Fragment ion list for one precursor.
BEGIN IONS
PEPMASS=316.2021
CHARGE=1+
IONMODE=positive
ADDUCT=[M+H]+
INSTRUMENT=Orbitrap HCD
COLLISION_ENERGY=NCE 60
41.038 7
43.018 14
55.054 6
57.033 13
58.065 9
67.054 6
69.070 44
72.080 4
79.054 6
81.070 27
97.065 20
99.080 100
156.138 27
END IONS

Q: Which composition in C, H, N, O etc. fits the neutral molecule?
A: C18H25N3O2
Q: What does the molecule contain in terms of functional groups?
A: tertiary amine, benzene ring
Q: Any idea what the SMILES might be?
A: Cc1cccc(-c2nnc(C(C)N(C)CC3CCOCC3)o2)c1
Q: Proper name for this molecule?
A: methyl({1-[5-(3-methylphenyl)-1,3,4-oxadiazol-2-yl]ethyl})[(oxan-4-yl)methyl]amine
